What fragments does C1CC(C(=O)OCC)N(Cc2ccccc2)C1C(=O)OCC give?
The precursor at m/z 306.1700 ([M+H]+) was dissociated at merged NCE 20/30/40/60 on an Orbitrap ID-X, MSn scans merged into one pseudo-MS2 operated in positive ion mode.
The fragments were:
peak(91.054, 100)
peak(65.038, 45)
peak(68.049, 24)
peak(232.133, 17)
peak(214.107, 14)
peak(165.055, 12)
peak(186.076, 10)
peak(84.044, 10)
